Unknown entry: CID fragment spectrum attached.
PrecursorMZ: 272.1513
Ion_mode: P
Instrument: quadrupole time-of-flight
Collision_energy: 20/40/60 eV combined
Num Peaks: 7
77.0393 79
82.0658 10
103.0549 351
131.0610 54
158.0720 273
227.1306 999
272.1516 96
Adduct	[M+H]+
Neutral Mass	271.1433
Precursor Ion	C14H18N5O+
Fragments	227.1306 C13H15N4+; 158.0720 C9H8N3+; 77.0393 C6H5+
Neutral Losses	CH3NO (formamide (or NH3 + CO)) to 227.1306
Diagnostic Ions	77.0393 = phenyl
Formula	C14H17N5O
Rdbe	9
Groups	amide, tertiary amine, benzene ring, pyrrolidine
Smiles	NC(=O)C1CCCN1Cc1ncn(-c2ccccc2)n1
Name	1-[(1-phenyl-1H-1,2,4-triazol-3-yl)methyl]pyrrolidine-2-carboxamide
